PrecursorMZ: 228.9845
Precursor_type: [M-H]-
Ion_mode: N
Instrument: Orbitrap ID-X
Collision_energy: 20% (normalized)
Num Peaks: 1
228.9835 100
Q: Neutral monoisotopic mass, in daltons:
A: 229.9917
Q: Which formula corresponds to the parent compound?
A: C8H7ClN2O2S
Q: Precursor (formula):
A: C8H6ClN2O2S-
